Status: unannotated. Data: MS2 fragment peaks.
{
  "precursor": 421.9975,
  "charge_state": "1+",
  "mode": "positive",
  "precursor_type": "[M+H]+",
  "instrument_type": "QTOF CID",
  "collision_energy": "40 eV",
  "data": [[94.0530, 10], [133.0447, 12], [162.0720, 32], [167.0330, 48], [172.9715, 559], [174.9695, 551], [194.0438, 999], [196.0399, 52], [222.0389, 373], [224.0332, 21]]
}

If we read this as [M+H]+, the neutral should be 421.9975 - 1.0073 = 420.9902 Da.
The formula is C17H13BrFN3O2S (+1.5 ppm, RDBE 12).
Interpreting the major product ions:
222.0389 C11H9FNOS+, loss of C6H5BrN2O
194.0438 C10H9FNS+, loss of C7H5BrN2O2
Fragmentation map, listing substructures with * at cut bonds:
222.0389 *Cn1c(-c2ccc(F)cc2)c(C)sc1=O
Our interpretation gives N-(3-bromopyridin-4-yl)-2-[4-(4-fluorophenyl)-5-methyl-2-oxo-2,3-dihydro-1,3-thiazol-3-yl]acetamide (C17H13BrFN3O2S): Cc1sc(=O)n(CC(=O)Nc2ccncc2Br)c1-c1ccc(F)cc1
